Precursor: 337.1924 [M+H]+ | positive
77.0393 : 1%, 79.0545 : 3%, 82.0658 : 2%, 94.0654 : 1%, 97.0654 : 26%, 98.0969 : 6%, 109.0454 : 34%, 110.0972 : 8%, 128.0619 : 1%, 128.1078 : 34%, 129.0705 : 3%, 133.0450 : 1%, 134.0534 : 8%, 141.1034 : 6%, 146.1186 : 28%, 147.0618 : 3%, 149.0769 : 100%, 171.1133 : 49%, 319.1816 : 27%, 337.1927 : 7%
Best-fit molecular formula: C18H25FN2O3
Indicative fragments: 109.0454 = fluorobenzyl
Does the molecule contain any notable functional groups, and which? alcohol; urea; benzene ring; aryl fluoride
Assigned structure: CN(CC1(O)CCOCC1)C(=O)NC1CCCc2cc(F)ccc21
Which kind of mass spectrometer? Bruker timsTOF Pro 2
CE: 20/40/60 eV combined
CCS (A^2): 183.0
